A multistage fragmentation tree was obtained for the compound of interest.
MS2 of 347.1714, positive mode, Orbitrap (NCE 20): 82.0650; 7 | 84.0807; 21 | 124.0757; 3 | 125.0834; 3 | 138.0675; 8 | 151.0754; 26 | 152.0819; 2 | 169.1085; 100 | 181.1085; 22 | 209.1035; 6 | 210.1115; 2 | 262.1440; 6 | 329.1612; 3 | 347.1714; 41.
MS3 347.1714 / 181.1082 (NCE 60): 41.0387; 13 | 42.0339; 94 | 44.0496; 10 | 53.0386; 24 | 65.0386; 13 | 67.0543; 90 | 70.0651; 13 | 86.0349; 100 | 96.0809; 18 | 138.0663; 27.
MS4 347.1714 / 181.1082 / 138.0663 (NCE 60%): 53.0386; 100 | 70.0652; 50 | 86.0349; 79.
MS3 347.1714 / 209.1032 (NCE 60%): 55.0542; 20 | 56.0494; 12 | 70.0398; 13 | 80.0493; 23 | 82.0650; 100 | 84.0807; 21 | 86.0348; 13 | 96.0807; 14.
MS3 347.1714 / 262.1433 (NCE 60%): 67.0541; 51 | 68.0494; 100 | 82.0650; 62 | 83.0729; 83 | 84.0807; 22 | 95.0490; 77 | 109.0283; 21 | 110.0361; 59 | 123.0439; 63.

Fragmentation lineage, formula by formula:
C17H23N4O4+, minus C9H10O3 gives C8H13N4O+, minus C2H5N gives C6H8N3O+
C17H23N4O4+, minus C8H10O2 gives C9H13N4O2+
C17H23N4O4+, minus C2H3N3O gives C15H20NO3+
Question: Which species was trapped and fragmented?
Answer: [M+H]+
Question: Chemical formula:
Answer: C17H22N4O4
Question: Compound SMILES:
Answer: O(CC(=O)N1CCC(n2cn[nH]c2=O)CC1)c1ccc(OCC)cc1
